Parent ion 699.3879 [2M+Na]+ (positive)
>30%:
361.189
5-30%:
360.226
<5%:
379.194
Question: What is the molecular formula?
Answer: C21H26N2O2
Question: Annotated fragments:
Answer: 361.189 C21H26N2NaO2+
Question: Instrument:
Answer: Bruker timsTOF Pro 2
Question: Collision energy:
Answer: 20/40/60 eV combined
Question: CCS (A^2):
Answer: 264.6
